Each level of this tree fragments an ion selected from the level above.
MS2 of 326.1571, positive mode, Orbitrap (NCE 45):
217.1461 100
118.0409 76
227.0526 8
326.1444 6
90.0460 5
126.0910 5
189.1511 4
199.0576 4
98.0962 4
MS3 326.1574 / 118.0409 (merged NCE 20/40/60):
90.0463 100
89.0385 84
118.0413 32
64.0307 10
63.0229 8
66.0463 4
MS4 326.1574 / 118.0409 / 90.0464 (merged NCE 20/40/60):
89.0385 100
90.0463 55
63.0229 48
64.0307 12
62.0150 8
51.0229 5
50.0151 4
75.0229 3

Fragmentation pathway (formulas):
C20H24NOS+, minus C12H18NS gives C8H6O+, minus CO gives C7H6+
{"adduct": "[M+H]+", "formula": "C20H23NOS", "class": "Benzoic acids and derivatives", "smiles": "O=C(c1ccc(CSc2ccccc2)cc1)N1CCCCCC1"}
